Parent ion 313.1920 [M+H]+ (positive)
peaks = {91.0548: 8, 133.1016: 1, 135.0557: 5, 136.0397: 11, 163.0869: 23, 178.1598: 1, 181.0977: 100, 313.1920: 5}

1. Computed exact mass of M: 312.1838
2. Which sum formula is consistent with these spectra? C19H24N2O2
3. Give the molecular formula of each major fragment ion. 181.0977 C9H13N2O2+; 163.0869 C9H11N2O+; 136.0397 C7H6NO2+
4. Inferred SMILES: CCC(Cc1ccccc1)N(CC)C(=O)c1c[nH]c(C)cc1=O
5. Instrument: Bruker timsTOF Pro 2
6. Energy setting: 20 eV
7. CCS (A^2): 171.8
